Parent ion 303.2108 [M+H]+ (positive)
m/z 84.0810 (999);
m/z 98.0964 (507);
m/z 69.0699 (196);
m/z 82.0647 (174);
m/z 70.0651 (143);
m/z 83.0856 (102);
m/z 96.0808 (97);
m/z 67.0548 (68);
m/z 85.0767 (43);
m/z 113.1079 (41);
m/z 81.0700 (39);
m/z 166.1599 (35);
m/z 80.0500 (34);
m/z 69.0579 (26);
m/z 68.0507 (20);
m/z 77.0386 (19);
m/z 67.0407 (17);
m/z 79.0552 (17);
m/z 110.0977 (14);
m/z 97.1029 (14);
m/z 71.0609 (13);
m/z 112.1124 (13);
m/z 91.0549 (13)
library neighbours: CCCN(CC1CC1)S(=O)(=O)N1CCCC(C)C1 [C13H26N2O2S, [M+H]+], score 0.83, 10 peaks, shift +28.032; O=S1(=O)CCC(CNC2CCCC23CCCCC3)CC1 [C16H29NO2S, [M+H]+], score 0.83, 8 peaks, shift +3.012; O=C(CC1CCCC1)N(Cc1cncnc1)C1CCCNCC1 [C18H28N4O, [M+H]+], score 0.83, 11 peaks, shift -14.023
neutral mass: 302.2028
formula: C15H30N2O2S
precursor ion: C15H31N2O2S+
groups: tertiary amine; sulfonamide; piperidine
smiles: CS(=O)(=O)NC1CCCN(CCC2CCCCCC2)C1
name: N-[1-(2-cycloheptylethyl)piperidin-3-yl]methanesulfonamide
instrument: Bruker timsTOF Pro 2
collision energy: 60 eV
ccs: 177.8
